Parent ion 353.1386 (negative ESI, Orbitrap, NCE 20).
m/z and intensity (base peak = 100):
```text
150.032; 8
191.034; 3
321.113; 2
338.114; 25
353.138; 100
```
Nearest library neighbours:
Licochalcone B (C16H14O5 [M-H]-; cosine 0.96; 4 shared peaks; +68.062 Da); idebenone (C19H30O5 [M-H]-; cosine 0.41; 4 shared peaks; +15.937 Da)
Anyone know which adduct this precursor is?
[M-H]-
Best-fit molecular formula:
C21H22O5
Neutral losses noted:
CH3 (a methyl radical) to 338.114
Class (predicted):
Linear 1,3-diarylpropanoids / Chalcones and dihydrochalcones
Natural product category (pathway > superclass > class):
Shikimates and Phenylpropanoids > Flavonoids
Output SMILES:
C(Cc1cc(C(=O)C=Cc2ccc(O)c(O)c2OC)ccc1O)=C(C)C
Assigned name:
Licochalcone D
Which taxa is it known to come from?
Glycyrrhiza inflata
